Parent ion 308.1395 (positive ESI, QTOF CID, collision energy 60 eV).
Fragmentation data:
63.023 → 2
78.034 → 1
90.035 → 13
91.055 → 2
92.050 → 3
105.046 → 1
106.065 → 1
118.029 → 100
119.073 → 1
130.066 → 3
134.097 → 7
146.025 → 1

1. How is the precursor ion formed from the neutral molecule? [M+H]+
2. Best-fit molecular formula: C18H17N3O2
3. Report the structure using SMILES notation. CC1(C)CN(C(=O)c2nccc3occc23)C1c1cccnc1
